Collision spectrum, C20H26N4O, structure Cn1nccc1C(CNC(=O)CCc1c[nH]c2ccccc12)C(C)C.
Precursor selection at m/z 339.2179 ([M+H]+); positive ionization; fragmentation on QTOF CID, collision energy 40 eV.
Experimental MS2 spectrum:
up to 5%:
98.0965 [C6H12N+]
5 to 30%:
95.0605 [C5H7N2+]	139.1232 [C8H15N2+]	151.1233 [C9H15N2+]
over 30%:
130.0655 [C9H8N+]	168.1501 [C9H18N3+]
Collision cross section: 172.5
